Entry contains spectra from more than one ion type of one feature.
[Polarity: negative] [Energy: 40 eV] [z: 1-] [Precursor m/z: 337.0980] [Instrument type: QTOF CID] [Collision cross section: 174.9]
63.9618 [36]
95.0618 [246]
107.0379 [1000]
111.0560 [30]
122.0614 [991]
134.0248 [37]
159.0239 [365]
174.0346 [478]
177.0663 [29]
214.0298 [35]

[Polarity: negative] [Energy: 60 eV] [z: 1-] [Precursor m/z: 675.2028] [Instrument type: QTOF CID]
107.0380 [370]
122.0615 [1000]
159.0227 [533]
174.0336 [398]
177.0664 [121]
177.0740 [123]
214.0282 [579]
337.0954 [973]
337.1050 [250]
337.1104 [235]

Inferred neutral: 338.1053 from 337.0980 as [M-H]-, 338.1050 from 675.2028 as [2M-H]-
1. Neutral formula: C14H18N4O4S
2. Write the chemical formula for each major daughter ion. from the [M-H]- precursor, 174.0346 C5H8N3O2S-; 134.0248 C7H4NO2-; 122.0614 C7H8NO-; 95.0618 C5H7N2-; 63.9618 O2S-
3. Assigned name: 2-(1,2-dimethyl-1H-imidazole-4-sulfonamido)-N-(3-methoxyphenyl)acetamide
4. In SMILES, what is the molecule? COc1cccc(NC(=O)CNS(=O)(=O)c2cn(C)c(C)n2)c1
